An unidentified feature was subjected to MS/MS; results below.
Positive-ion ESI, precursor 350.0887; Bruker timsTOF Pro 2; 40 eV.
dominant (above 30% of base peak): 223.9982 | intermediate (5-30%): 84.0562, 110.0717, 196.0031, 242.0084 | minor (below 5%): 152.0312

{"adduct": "[M+H]+", "formula": "C15H13F2N5OS", "name": "2-(2,6-difluorophenyl)-N-[1-(4-methyl-4H-1,2,4-triazol-3-yl)ethyl]-1,3-thiazole-4-carboxamide", "smiles": "CC(NC(=O)c1csc(-c2c(F)cccc2F)n1)c1nncn1C"}
